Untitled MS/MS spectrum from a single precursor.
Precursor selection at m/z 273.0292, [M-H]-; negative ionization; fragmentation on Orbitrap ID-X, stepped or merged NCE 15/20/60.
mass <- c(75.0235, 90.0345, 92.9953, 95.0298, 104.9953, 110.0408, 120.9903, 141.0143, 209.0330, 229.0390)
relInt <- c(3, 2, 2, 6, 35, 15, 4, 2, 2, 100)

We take [M-H]-, so the intact neutral weighs 273.0292 + 1.0073 = 274.0365 Da.
With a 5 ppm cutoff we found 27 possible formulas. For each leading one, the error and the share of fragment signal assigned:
C11H6F4N2O2 -0.2 ppm, 100%
C12H10F3O2P -2.1 ppm, 90%
C7H16FN2O2PS2 -3.7 ppm, 73%
With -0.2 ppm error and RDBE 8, C11H6F4N2O2 fits the fragments better than the alternatives.
Explained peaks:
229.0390 C10H5F4N2-, loss of carbon dioxide (CO2)
95.0298 C6H4F-, loss of C5HF3N2O2
75.0235 C6H3-, loss of C5H2F4N2O2
Annotation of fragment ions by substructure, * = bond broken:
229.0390 *c1cnn(-c2ccccc2F)c1C(F)(F)F
95.0298 *c1ccccc1F
75.0235 *c1ccccc1*
Everything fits O=C(O)c1cnn(-c2ccccc2F)c1C(F)(F)F, a C11H6F4N2O2 molecule.
